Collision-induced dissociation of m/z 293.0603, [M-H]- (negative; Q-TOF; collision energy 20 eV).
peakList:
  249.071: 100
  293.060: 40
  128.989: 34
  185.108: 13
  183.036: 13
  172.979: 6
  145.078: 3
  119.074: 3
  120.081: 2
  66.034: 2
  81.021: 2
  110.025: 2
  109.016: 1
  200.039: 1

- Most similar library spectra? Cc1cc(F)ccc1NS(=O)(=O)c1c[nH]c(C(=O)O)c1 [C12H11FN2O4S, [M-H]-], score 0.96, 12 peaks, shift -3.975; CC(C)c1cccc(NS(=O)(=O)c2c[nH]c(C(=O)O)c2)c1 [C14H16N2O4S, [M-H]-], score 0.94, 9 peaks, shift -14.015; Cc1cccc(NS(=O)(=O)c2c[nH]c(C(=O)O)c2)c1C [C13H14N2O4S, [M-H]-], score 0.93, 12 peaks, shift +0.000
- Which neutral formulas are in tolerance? C13H14N2O4S (+0.5 ppm), C9H17ClF2O6 (-2.0 ppm), C12H12FN4O2P (-2.1 ppm), C12H17F2O2PS (+7.1 ppm); 57 CHNOPSFCl formulas within 10 ppm
- Based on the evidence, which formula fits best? C13H14N2O4S
- Neutral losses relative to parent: CO2 (carbon dioxide) to 249.071
- Functional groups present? carboxylic acid; aniline nitrogen; sulfonamide; benzene ring
- Structure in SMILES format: Cc1ccc(C)c(NS(=O)(=O)c2c[nH]c(C(=O)O)c2)c1
